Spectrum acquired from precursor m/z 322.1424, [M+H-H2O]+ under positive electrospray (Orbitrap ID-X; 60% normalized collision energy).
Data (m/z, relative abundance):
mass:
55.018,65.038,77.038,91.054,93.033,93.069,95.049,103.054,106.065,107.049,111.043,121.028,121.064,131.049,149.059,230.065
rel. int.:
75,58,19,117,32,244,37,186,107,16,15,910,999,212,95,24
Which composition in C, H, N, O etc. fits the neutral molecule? C20H21NO4
Structure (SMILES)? CCOc1ccccc1C(=O)NCC(C)(O)c1cc2ccccc2o1
Identity: N-[2-(1-benzofuran-2-yl)-2-hydroxypropyl]-2-ethoxybenzamide
